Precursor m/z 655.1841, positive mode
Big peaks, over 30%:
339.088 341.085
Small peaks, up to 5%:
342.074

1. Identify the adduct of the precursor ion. [2M+Na]+
2. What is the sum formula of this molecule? C17H17ClN2O2
3. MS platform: Bruker timsTOF Pro 2
4. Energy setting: 60 eV
5. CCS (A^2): 241.2
